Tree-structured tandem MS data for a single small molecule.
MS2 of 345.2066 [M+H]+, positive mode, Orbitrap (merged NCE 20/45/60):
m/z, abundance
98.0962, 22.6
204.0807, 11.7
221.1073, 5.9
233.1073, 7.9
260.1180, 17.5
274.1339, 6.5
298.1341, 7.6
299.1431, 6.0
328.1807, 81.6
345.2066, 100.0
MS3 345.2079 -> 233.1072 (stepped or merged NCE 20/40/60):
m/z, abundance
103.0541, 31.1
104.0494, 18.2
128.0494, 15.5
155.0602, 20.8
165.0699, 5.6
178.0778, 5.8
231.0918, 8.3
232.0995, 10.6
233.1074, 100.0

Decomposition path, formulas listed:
C22H25N4+ -(C6H12N2)-> C16H13N2+
1. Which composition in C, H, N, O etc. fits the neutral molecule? C22H24N4
2. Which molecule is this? 1-(5,6-DIPHENYL-2-PYRAZINYL)-4-PIPERIDINEMETHANAMINE
3. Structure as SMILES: NCC1CCN(c2cnc(-c3ccccc3)c(-c3ccccc3)n2)CC1
